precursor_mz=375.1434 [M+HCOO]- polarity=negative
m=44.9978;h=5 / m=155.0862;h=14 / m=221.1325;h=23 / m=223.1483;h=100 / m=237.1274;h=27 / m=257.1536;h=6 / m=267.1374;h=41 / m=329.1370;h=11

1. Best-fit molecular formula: C19H22O5
2. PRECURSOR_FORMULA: C20H23O7-
3. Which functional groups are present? carboxylic acid; lactone; alcohol
4. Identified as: 13-Deoxy-Isogibberellic acid
5. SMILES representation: C1(=O)OC2C=C3C4CCC5CC4(CC5=C)C(C(=O)O)C3C1(C)C2O
6. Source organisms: Spinacia oleracea
7. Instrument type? Orbitrap ID-X
8. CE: stepped or merged NCE 20/30/60
